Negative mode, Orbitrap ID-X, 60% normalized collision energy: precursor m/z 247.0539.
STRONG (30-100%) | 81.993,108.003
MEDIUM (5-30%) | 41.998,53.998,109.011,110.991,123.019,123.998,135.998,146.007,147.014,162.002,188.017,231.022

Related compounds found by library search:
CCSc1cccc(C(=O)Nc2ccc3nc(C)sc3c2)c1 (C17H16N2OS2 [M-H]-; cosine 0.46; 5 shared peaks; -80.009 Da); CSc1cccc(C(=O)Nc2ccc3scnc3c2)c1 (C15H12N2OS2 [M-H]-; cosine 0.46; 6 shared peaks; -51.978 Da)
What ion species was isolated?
[M-H]-
If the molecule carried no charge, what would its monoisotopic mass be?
248.0619
Formula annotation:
C12H12N2O2S
Major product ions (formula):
231.022 C11H7N2O2S-, 135.998 C7H4OS-, 109.011 C6H5S-, 108.003 C6H4S-, 41.998 CNO-
Which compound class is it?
Carbonyl compounds
Molecule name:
Enoximone
SMILES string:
CSc1ccc(C(=O)c2[nH]c(=O)[nH]c2C)cc1
